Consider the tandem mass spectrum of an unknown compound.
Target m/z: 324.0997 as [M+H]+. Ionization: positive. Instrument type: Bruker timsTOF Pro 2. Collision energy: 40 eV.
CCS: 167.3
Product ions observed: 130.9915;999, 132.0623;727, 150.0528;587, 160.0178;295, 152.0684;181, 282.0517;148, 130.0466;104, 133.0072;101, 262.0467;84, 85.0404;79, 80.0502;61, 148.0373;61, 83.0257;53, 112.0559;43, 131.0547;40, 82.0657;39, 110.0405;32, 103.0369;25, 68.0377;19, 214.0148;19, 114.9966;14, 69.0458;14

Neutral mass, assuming [M+H]+: 324.0997 - 1.0073 = 323.0924 Da.
Against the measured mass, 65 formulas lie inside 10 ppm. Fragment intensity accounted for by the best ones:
C11H15F2N3O6 -1.4 ppm, 93%
C10H10F5N7 +2.0 ppm, 96%
C12H16F3N3O2S +2.8 ppm, 100%
C10H13N9O2S +3.5 ppm, 98%
C9H14F5N3O4 +6.1 ppm, 94%
m/z 262.0467: C9H10F2N3O2S+ (C12H16F3N3O2S); unassigned (C10H13N9O2S).
Of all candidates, C12H16F3N3O2S explains the product ions best (+2.8 ppm, RDBE 5).
My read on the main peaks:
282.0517 C9H11F3N3O2S+, loss of propene (C3H6)
160.0178 C4H6N3O2S+, loss of C8H11F3
152.0684 C6H9F3N+, loss of C6H8N2O2S
150.0528 C6H7F3N+, loss of C6H10N2O2S
132.0623 C6H8F2N+, loss of C6H9FN2O2S
130.9915 C3H3N2O2S+, loss of C9H14F3N
130.0466 C6H6F2N+, loss of C6H11FN2O2S
Structural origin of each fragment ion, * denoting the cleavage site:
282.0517 *n1cc(S(=O)(=O)N2CC=C(C(F)(F)F)CC2)cn1
152.0684 *N1CC=C(C(F)(F)F)CC1
150.0528 *N1CC=C(C(F)(F)F)CC1
130.9915 *n1cc(S(*)(=O)=O)cn1
So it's CC(C)n1cc(S(=O)(=O)N2CC=C(C(F)(F)F)CC2)cn1, which fits C12H16F3N3O2S.
